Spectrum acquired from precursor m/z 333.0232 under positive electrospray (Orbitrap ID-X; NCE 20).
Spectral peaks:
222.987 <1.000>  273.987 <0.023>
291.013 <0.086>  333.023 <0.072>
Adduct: [M+H]+
Neutral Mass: 332.0160
Formula: C15H13BrN2O2
Precursor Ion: C15H14BrN2O2+
Fragments: 291.013 C13H12BrN2O+; 222.987 C9H8BrN2+
Smiles: CC(=O)N1N=C(c2ccc(Br)cc2)CC1c1ccco1
Name: 1-acetyl-3-(4-bromophenyl)-5-(2-furyl)-4,5-dihydro-1H-pyrazole
